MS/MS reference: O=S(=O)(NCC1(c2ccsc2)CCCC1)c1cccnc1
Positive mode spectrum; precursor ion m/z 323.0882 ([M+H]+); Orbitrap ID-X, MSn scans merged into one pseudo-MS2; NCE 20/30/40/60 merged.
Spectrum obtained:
+++ (above 30% of base peak) at m/z 97.011 [C5H5S+] 323.088 [C15H19N2O2S2+] 159.022 [C5H7N2O2S+] 165.073 [C10H13S+].
++ (5-30%) at m/z 79.041 [C5H5N+] 171.022 [C6H7N2O2S+] 81.070 [C6H9+] 44.979 53.039 [C4H5+] 96.044 180.084 [C10H14NS+] 78.034 [C5H4N+].
+ (below 5%) at m/z 79.054 [C6H7+] 67.054 [C5H7+] 111.031 52.031.
